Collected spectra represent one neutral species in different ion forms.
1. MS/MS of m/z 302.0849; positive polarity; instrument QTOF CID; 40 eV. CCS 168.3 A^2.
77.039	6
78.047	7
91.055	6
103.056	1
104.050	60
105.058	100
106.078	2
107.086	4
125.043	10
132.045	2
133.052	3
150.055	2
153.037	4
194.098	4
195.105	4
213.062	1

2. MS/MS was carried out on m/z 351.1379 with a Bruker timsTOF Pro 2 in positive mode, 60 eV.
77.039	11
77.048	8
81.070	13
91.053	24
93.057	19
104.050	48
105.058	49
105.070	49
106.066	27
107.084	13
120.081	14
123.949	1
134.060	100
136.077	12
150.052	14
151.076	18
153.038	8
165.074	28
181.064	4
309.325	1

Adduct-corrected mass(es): 333.1038 from 302.0849 as [M+H-CH3OH]+; 333.1041 from 351.1379 as [M+NH4]+.
{"formula": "C17H19NO4S", "fragments": "from the [M+H-CH3OH]+ precursor, 125.043 C7H9S+; 105.058 C7H7N+; 104.050 C7H6N+; 91.055 C7H7+; 77.039 C6H5+", "smiles": "COC(=O)c1ccc(C)c(NS(=O)(=O)c2ccc(C)cc2C)c1"}
